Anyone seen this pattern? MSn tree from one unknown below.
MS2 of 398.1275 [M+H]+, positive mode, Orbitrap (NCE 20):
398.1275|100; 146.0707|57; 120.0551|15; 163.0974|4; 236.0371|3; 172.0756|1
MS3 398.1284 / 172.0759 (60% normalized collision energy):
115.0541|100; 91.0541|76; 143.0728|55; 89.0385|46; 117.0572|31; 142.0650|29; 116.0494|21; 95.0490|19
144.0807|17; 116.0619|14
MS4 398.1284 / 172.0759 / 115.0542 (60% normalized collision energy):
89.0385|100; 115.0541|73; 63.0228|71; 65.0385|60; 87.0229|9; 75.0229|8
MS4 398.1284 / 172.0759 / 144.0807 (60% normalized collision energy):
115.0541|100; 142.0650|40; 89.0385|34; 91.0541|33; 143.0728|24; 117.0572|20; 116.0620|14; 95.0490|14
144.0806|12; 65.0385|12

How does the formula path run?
C19H20N5O3S+, minus C8H10N4O2S gives C11H10NO+, minus C2H3NO gives C9H7+
C19H20N5O3S+, minus C8H10N4O2S gives C11H10NO+, minus CO gives C10H10N+
formula	C19H19N5O3S
smiles	CC(NS(=O)(=O)c1cc2c3c(c1)CC(=O)N3CCC2)c1nnc2ccccn12
